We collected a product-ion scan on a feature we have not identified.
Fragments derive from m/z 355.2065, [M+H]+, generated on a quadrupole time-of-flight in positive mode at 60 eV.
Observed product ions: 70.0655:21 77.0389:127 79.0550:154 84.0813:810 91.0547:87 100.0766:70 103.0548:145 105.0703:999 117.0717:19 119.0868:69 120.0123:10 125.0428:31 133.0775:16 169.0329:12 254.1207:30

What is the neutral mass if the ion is [M+H]+? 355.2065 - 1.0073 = 354.1992 Da.
Formula: C18H30N2O3S, +4.3 ppm, RDBE 5 (one of 41 candidates at 10 ppm).
MS2 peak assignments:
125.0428 C7H9S+, loss of C11H22N2O3
105.0703 C8H9+, loss of C10H22N2O3S
103.0548 C8H7+, loss of C10H24N2O3S
100.0766 C5H10NO+, loss of C13H21NO2S
91.0547 C7H7+, loss of C11H24N2O3S
84.0813 C5H10N+, loss of C13H21NO3S
77.0389 C6H5+, loss of C12H26N2O3S; phenyl
Record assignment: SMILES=O=C(CN(CC)CCS(=O)(=O)c1cc(C)ccc1C)NC(C)(C)C; formula=C18H30N2O3S
